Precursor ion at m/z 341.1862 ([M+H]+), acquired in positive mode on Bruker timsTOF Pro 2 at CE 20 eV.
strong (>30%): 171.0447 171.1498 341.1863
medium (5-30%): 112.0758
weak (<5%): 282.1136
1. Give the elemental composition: C20H24N2O3
2. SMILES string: CC(C)NC(=O)C1CCN(C(=O)c2cc3ccccc3cc2O)CC1
